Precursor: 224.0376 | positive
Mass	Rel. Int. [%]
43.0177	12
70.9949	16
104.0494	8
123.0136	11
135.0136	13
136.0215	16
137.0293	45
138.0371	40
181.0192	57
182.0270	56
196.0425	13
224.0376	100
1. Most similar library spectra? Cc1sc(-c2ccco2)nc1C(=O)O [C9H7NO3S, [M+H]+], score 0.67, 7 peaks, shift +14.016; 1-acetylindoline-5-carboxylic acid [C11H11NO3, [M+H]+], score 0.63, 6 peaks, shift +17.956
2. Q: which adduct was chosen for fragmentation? [M+H]+
3. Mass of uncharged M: 223.0303
4. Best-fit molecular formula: C10H9NO3S
5. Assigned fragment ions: 182.0270 C8H8NO2S+; 181.0192 C8H7NO2S+; 137.0293 C7H7NS+
6. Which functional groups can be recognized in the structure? carboxylic acid, furan, thiazole
7. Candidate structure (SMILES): Cc1ccc(-c2nc(C)c(C(=O)O)s2)o1
8. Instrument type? Orbitrap ID-X, MSn scans merged into one pseudo-MS2
9. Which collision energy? stepped or merged NCE 20/40/45/60
